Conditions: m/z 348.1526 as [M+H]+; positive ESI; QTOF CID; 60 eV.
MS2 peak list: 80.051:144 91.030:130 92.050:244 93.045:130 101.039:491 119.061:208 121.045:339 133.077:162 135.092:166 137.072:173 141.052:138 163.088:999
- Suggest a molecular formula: C18H19F2N3O2
- Proposed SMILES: O=C(NCCc1cc(F)ccc1F)c1cc(N2CCOCC2)ccn1
